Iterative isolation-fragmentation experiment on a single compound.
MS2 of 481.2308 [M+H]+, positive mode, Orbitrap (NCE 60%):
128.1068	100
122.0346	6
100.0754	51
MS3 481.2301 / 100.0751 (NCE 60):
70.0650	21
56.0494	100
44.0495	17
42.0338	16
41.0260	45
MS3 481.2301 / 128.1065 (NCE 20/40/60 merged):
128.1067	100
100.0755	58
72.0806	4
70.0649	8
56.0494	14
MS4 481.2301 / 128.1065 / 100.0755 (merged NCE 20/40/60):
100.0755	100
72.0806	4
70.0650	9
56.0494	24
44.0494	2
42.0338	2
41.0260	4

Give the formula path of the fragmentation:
C23H29N8O4+, minus C18H19N7O3 gives C5H10NO+
C23H29N8O4+, minus C16H15N7O3 gives C7H14NO+, minus C2H4 gives C5H10NO+
What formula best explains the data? C23H28N8O4. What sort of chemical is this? Diazanaphthalenes / Benzodiazines. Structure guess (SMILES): COc1c(OCCCN2CCOCC2)ccc2c3n(c(=NC(=O)c4cnc(N)nc4)nc12)CCN3. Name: Copanlisib.
